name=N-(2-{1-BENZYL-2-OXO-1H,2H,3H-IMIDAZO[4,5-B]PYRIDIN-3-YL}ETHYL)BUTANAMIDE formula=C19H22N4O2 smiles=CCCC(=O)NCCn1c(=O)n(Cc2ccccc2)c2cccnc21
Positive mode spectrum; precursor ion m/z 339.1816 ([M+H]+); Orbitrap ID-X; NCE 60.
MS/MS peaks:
43.0540 2 C3H7+
44.0493 3 C2H6N+
71.0487 4 C4H7O+
91.0538 100 C7H7+
114.0909 17 C6H12NO+
226.0976 7 C13H12N3O+
252.1133 12 C15H14N3O+
